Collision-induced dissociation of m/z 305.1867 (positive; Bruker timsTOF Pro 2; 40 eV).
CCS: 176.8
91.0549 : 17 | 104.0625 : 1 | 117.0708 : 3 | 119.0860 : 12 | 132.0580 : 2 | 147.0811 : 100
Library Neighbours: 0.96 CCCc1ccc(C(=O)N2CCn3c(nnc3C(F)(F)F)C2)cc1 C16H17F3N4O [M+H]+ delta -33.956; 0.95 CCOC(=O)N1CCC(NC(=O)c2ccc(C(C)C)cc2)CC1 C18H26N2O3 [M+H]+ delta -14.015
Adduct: [M+H]+
Formula: C17H24N2O3
Fragments: 147.0811 C10H11O+; 119.0860 C9H11+; 91.0549 C7H7+
Diagnostic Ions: 91.0549 = benzyl/tropylium
Smiles: c1cc(C(C)C)ccc1C(=O)N1CCCN(CC(=O)O)CC1
